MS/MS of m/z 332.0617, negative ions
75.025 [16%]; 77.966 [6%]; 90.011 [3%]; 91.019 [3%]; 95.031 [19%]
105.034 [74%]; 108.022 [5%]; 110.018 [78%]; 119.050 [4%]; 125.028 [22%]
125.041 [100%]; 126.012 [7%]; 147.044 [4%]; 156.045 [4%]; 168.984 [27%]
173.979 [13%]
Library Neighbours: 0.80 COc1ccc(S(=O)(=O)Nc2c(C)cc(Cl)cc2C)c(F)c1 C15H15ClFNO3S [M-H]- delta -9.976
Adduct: [M-H]-
Formula: C13H16FNO6S
Fragments: 173.979 C6H3FO3S-; 168.984 C6H3NO3S-; 125.041 C7H6FO-; 110.018 C6H3FO-; 108.022 C6H4O2-; 105.034 C7H5O-; 95.031 C6H4F-; 77.966 NO2S-
Groups: carboxylic acid, methoxy, sulfonamide, benzene ring, pyrrolidine, aryl fluoride
Smiles: COc1ccc(S(=O)(=O)N2CCC(OC)(C(=O)O)C2)c(F)c1
Instrument: Bruker timsTOF Pro 2
Collision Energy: 60 eV
Ccs: 168.7
